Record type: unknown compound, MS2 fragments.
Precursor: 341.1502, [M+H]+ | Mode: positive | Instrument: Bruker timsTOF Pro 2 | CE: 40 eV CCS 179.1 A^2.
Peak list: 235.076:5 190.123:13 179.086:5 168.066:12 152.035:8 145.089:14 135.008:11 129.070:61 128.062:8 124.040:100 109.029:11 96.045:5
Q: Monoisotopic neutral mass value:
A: 340.1423
Q: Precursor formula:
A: C19H21N2O4+
Q: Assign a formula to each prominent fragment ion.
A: 190.123 C12H16NO+; 168.066 C8H10NO3+; 152.035 C7H6NO3+; 145.089 C10H11N+; 135.008 C7H3O3+; 129.070 C10H9+; 124.040 C6H6NO2+; 109.029 C6H5O2+
Q: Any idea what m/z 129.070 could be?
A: C10H9+
Q: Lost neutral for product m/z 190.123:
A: C7H5NO3
Q: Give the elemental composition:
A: C19H20N2O4
Q: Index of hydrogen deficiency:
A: 11
Q: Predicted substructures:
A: amide, benzene ring, morpholine, furan
Q: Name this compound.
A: 2-[3-({2,3-dihydrospiro[indene-1,2'-morpholin]-4'-yl}carbonyl)furan-2-yl]acetamide
Q: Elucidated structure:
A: NC(=O)Cc1occc1C(=O)N1CCOC2(CCc3ccccc32)C1
